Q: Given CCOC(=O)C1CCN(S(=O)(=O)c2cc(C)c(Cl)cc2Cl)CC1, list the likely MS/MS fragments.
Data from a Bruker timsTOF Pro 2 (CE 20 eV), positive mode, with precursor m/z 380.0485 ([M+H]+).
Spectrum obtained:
strong (>30%): 306.012 [C12H14Cl2NO2S+] 334.007 [C13H14Cl2NO3S+]
medium (5-30%): 251.965 [C8H8Cl2NO2S+] 380.049 [C15H20Cl2NO4S+]
Collision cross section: 180.5
